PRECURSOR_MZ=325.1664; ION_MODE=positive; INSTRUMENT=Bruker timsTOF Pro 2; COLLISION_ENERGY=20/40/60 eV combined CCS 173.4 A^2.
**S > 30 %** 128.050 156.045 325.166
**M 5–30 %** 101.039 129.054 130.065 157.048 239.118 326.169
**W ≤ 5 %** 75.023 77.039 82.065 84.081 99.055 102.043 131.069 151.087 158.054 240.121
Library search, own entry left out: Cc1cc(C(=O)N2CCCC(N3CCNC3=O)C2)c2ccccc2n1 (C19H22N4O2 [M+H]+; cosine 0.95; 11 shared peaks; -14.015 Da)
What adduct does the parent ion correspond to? [M+H]+
Which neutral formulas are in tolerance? C18H20N4O2 (+1.5 ppm), C15H26F2O3S (+6.3 ppm), C11H25N4O5P (+8.8 ppm), C13H18F2N8 (-9.6 ppm); 35 CHNOPSFCl formulas within 10 ppm
Top-ranked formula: C18H20N4O2
Detected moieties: amide, urea, benzene ring, pyridine, piperidine
Top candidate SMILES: O=C(c1ccnc2ccccc12)N1CCCC(N2CCNC2=O)C1
